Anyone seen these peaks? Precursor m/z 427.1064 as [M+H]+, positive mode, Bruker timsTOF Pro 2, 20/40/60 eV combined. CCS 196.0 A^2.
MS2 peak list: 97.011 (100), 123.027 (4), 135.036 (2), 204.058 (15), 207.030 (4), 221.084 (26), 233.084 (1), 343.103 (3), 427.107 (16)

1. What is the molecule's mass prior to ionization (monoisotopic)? 426.0984
2. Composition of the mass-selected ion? C21H20FN4OS2+
3. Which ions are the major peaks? 343.103 C17H16FN4OS+, 221.084 C10H10FN4O+, 204.058 C10H7FN3O+
4. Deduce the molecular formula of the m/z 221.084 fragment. C10H10FN4O+
5. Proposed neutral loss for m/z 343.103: C4H4S
6. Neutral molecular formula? C21H19FN4OS2
7. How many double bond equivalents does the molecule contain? 14
8. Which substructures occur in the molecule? amide; benzene ring; thiophene; aryl fluoride
9. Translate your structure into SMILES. Cc1nc(C(=O)N(CCc2cccs2)Cc2cccs2)nn1-c1ccc(F)cc1
